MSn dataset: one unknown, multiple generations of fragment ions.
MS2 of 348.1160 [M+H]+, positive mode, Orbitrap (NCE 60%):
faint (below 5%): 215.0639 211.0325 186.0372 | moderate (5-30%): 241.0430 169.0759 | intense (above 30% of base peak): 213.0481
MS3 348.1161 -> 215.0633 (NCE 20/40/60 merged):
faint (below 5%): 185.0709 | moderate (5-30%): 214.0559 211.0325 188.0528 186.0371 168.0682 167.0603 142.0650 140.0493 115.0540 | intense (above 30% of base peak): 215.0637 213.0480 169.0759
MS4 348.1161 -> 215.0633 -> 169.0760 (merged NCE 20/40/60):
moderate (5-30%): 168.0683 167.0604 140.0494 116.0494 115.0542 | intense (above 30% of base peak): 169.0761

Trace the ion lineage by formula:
C20H18N3OS+ -(C8H7NO)-> C12H11N2S+ -(CH2S)-> C11H9N2+
1. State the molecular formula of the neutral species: C20H17N3OS
2. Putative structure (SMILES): Cc1cccc2cc3c(N)c(C(=O)NCc4ccccc4)sc3nc12
3. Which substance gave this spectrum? 3-amino-8-methyl-N-(phenylmethyl)thieno[2,3-b]quinoline-2-carboxamide
